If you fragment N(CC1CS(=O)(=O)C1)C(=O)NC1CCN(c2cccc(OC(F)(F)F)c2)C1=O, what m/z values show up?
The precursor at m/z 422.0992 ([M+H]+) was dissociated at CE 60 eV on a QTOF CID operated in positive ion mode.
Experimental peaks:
99.020 4
100.028 8 C3H4N2O2+
101.007 18
113.036 6
119.017 66 C4H7O2S+
127.051 19 C5H7N2O2+
139.051 33
146.027 3 C5H8NO2S+
162.024 13
177.041 5
188.033 5
190.048 100 C8H7F3NO+
204.064 9
214.048 4 C10H7F3NO+
242.042 4
245.060 8
